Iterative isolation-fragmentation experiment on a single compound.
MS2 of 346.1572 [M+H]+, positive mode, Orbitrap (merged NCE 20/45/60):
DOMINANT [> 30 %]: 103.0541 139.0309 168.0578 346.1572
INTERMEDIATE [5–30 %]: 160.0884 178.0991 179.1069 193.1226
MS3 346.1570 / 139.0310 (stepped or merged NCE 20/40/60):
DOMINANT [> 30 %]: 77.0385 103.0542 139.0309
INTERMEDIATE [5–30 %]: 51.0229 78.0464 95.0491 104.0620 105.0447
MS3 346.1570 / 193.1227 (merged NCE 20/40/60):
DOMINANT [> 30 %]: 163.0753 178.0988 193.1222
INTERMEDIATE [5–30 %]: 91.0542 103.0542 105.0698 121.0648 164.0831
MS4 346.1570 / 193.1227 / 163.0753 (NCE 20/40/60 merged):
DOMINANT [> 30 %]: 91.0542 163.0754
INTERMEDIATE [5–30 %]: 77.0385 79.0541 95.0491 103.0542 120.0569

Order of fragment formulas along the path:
C20H25ClNO2+, minus C12H17NO2 gives C8H8Cl+
C20H25ClNO2+, minus C8H8ClN gives C12H17O2+, minus C2H6 gives C10H11O2+
1. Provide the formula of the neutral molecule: C20H24ClNO2
2. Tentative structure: c1c(OC)c(OC)cc2c1C(C)N(CCc1ccc(Cl)cc1)CC2
